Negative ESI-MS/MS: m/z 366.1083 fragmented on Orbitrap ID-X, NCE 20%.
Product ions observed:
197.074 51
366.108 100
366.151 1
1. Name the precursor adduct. [M-H]-
2. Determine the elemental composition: C17H19F2N3O2S
3. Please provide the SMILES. CC(C)(C)C(=O)Nc1nc(CC(=O)NCc2c(F)cccc2F)cs1
